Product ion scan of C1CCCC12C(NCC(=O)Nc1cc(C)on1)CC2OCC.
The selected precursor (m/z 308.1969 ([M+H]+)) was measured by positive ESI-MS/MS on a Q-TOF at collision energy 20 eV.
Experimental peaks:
weak (up to 5%) | 109.1013; 139.0503; 182.1539
medium (5 to 30%) | 85.0651; 97.1014; 99.0554; 125.0964; 136.1125; 153.1280; 156.0772; 164.1073; 205.1339
strong (over 30%) | 79.0545; 107.0859; 262.1556; 308.1975
CCS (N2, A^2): 177.3
